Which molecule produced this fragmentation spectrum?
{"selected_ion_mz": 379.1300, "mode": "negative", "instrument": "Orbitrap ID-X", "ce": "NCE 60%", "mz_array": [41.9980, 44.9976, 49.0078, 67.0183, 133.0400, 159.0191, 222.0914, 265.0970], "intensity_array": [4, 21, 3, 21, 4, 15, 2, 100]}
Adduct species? [M+HCOO]-. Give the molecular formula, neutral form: C20H18N2O3. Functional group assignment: amide; benzene ring; furan. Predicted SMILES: CCc1ccc(C(=O)Nc2cccc(NC(=O)c3ccco3)c2)cc1.
